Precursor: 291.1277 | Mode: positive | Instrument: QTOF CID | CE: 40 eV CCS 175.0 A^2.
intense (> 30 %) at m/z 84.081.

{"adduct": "[M+H]+", "candidate_formulas": "C14H18N4OS (+1.0 ppm), C12H23N2O2PS (-4.7 ppm), C10H18N4O6 (-7.6 ppm); 28 CHNOPSFCl formulas within 10 ppm", "formula": "C14H18N4OS", "fragments": "84.081 C5H10N+", "smiles": "O=C(NCc1ccsc1)c1ccn(C2CCCNC2)n1"}
